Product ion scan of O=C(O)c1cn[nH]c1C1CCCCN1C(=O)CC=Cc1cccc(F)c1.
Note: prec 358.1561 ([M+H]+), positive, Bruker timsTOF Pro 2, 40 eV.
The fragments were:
84.081[5] <C5H10N+>|113.035[4] <C4H5N2O2+>|115.055[7] <C9H7+>|133.045[3] <C9H6F+>|133.077[8]|135.061[30] <C9H8F+>|135.093[3]|149.071[3] <C8H9N2O+>|160.088[5]|161.071[38] <C9H9N2O+>|178.098[100]|179.087[25]|196.109[42]
Collision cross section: 186.9
